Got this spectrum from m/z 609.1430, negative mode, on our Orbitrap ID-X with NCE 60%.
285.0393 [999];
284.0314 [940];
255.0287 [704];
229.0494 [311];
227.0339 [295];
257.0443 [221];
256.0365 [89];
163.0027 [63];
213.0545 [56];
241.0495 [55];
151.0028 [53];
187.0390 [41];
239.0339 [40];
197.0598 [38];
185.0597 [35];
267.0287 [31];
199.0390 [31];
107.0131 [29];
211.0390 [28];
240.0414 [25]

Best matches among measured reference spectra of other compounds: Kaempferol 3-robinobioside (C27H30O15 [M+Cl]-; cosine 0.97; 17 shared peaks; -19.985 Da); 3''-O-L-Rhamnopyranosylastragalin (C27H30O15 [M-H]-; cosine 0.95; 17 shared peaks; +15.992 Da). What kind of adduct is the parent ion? [M-H]-. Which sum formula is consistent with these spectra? C27H30O16. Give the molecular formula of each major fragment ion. 285.0393 C15H9O6-, 284.0314 C15H8O6-, 257.0443 C14H9O5-, 256.0365 C14H8O5-, 255.0287 C14H7O5-. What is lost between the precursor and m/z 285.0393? C12H20O10. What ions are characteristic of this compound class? 151.0028 = flavonoid A-ring RDA ion (1,3A-). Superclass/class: Phenylpropanoids and polyketides / Flavonoids. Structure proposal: O=c1c(OC2OC(COC3OC(CO)C(O)C(O)C3O)C(O)C(O)C2O)c(-c2ccc(O)cc2)oc2cc(O)cc(O)c12. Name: Kaempferol 3-O-gentiobioside. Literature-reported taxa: Senna alata, Tribulus terrestris, Meconopsis horridula and 5 more.
